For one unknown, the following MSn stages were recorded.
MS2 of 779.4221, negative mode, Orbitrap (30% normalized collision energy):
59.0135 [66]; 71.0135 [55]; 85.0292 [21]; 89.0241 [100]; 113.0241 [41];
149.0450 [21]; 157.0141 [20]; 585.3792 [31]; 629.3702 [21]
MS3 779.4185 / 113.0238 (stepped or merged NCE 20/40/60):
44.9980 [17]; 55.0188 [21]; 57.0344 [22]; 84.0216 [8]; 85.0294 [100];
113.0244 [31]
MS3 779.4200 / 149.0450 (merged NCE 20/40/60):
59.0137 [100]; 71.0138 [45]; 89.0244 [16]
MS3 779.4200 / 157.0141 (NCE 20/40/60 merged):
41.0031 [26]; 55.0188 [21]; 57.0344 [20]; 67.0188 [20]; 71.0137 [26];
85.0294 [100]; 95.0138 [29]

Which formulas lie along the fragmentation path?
C41H63O14-, minus C36H58O11 gives C5H5O3-
C41H63O14-, minus C36H54O9 gives C5H9O5-
C41H63O14-, minus C35H58O9 gives C6H5O5-
1. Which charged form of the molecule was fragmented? [M-H]-
2. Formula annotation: C41H64O14
3. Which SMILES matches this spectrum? CC1(C)CCC2(C(=O)O)CCC3(C)C(=CCC4C5(C)CCC(OC6OC(C(=O)O)C(OC7OCC(O)C(O)C7O)C(O)C6O)C(C)(C)C5CCC43C)C2C1O
